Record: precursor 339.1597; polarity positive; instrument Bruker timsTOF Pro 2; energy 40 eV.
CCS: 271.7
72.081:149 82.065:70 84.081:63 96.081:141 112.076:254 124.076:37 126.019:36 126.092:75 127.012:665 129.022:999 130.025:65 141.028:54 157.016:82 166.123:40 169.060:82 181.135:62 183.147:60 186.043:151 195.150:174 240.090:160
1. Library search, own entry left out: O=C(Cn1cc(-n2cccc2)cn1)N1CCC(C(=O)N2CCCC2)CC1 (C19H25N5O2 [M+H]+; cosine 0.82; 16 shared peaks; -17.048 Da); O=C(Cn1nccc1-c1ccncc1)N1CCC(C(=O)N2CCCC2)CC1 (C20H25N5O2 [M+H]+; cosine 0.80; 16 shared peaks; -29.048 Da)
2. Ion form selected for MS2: [M+H]+
3. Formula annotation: C16H23ClN4O2
4. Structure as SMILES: Cc1c(Cl)cnn1CC(=O)N1CCC(C(=O)N2CCCC2)CC1
